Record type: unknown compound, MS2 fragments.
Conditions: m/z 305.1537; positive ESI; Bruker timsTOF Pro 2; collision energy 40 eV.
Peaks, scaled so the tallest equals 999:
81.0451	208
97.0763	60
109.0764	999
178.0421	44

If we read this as [M+H]+, the neutral should be 305.1537 - 1.0073 = 304.1464 Da.
Taking C16H21ClN4 from the 29 candidates at 10 ppm (+3.1 ppm error, RDBE 8).
With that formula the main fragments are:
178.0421 C10H9ClN+, loss of C6H13N3
109.0764 C6H9N2+, loss of C10H13ClN2
97.0763 C5H9N2+, loss of C11H13ClN2
81.0451 C4H5N2+, loss of C12H17ClN2
Q: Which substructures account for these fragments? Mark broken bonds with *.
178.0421 *C1CCN(c2cccc(Cl)c2)C1
109.0764 *Cc1nccn1CC
97.0763 *c1nccn1CC
Structure: CCn1ccnc1CNC1CCN(c2cccc(Cl)c2)C1 (C16H21ClN4).
